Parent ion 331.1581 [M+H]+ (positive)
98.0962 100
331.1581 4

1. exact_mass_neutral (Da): 330.1499
2. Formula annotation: C19H23ClN2O
3. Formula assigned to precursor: C19H24ClN2O+
4. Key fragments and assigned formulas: 98.0962 C6H12N+
5. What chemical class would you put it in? Pyrroles / Substituted pyrroles
6. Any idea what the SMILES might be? C1CCCCN1CC(=O)c1cc(C)n(-c2ccc(Cl)cc2)c1C
7. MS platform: Orbitrap ID-X
8. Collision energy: NCE 30%
